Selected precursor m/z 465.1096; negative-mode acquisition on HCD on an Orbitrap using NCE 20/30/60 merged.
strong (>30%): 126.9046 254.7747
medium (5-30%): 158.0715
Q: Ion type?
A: [M+Cl]-
Q: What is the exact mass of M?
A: 430.1399
Q: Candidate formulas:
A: C21H22F4O5 (-0.3 ppm), C17H21F3N6O2S (+0.7 ppm), C18H23F5O6 (-3.0 ppm), C15H28Cl2N4O6 (+3.7 ppm); 109 CHNOPSFCl formulas within 5 ppm
Q: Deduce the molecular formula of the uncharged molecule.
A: C17H21F3N6O2S
Q: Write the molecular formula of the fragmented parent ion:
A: C17H21ClF3N6O2S-
Q: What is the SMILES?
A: S(=O)(=O)(c1cn(CC)c(C)n1)N1CC2CN(c3nccc(C(F)(F)F)n3)CC2C1
